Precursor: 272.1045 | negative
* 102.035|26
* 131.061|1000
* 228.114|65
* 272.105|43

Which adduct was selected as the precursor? [M-H]-
Candidate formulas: C14H15N3O3 (+1.6 ppm), C9H18F3N3OS (-1.8 ppm), C12H17F2N3S (+2.4 ppm), C11H19ClF3NO (+3.8 ppm); 12 CHNOPSFCl formulas within 5 ppm
Which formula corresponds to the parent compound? C14H15N3O3
Main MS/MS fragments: 228.114 C13H14N3O-; 131.061 C8H7N2-
Loss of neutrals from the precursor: CO2 (carbon dioxide) to 228.114
Notes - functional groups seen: carboxylic acid, amide, benzene ring, pyrrolidine, pyrazole
Which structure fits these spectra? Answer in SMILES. c1ccc2c(C(=O)N3CCC(C(=O)O)C3)nn(C)c2c1
Instrument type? Orbitrap ID-X
Which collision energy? NCE 30%
